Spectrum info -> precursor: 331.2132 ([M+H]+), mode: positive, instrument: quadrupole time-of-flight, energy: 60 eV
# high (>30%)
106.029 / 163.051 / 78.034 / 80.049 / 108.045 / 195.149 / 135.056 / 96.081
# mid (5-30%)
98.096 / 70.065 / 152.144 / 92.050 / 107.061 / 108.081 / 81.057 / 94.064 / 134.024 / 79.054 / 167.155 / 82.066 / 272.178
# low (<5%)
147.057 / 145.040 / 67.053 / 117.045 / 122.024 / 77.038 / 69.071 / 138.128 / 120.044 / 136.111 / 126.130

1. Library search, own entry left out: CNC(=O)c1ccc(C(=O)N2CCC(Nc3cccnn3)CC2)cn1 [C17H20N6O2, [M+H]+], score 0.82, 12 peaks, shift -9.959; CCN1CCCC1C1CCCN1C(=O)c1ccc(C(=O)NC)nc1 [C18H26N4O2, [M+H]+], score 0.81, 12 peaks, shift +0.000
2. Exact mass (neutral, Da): 330.2056
3. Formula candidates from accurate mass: C18H26N4O2 (+1.1 ppm), C13H26F4N4O (+5.0 ppm), C16H25F3N4 (+8.5 ppm), C18H31FO2S (+9.2 ppm), C10H27FN6O5 (+9.8 ppm); 21 CHNOPSFCl formulas within 10 ppm
4. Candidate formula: C18H26N4O2
5. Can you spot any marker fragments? 70.065 = pyrrolinium (proline/pyrrolidine immonium)
6. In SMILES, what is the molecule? CNC(=O)c1ccc(C(=O)N2CCC(C3CCN(C)CC3)C2)cn1
